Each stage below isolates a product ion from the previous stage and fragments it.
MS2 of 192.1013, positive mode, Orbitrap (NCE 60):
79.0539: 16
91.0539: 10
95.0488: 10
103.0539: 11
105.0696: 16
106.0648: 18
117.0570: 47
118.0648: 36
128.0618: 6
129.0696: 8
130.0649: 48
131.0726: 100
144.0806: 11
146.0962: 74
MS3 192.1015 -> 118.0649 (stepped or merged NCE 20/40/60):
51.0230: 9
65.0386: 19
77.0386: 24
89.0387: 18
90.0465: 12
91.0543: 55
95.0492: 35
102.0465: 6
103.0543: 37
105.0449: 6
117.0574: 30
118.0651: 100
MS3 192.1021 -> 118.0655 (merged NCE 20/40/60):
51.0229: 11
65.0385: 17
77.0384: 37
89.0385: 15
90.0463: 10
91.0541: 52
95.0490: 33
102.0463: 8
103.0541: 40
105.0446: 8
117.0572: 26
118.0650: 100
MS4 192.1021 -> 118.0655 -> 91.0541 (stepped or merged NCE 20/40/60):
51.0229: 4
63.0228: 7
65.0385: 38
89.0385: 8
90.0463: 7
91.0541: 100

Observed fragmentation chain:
C11H14NO2+ -(C3H6O2)-> C8H8N+ -(CHN)-> C7H7+
- Which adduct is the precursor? [M+H]+
- Formula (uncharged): C11H13NO2
- Putative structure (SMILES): CC1CC(C(=O)O)c2ccccc2N1
